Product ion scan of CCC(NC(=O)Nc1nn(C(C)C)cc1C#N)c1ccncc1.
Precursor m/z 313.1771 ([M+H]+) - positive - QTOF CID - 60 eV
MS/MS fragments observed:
135.0306:26|134.0479:48|120.0811:29|109.0511:33|107.0601:14|106.0528:55|92.0501:23|79.0418:100
Ion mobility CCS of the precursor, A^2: 180.9
